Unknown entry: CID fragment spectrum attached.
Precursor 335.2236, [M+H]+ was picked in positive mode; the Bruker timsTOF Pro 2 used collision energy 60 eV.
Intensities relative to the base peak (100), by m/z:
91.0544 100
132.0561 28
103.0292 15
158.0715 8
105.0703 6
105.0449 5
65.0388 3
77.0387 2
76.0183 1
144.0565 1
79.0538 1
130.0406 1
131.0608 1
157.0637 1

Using [M+H]+, the arithmetic 335.2236 - 1.0073 gives 334.2163 Da for M.
The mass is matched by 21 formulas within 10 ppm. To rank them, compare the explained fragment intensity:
C18H27FN4O -1.7 ppm, 99%
C21H26N4 +1.7 ppm, 98%
C18H30N4S -8.4 ppm, 98%
C20H31ClN2 -3.7 ppm, 77%
Candidate C21H26N4 preferred (+1.7 ppm, RDBE 11); candidates such as C18H27FN4O achieve the same coverage only with more heteroatom kinds.
Reading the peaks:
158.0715 C9H8N3+, loss of C12H19N
132.0561 C7H6N3+, loss of C14H21N
105.0703 C8H9+, loss of C13H18N4
105.0449 C6H5N2+, loss of C15H22N2
103.0292 C6H3N2+, loss of C15H24N2
91.0544 C7H7+, loss of C14H20N4; benzyl/tropylium
Substructure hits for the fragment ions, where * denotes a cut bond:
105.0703 *C(C)c1ccccc1
105.0449 *c1ccc(C#N)cn1
103.0292 *c1ccc(C#N)cn1
91.0544 *C(*)c1ccccc1
Best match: CC(NC1CCN(c2ccc(C#N)cn2)CC1)C(C)c1ccccc1 [C21H26N4]
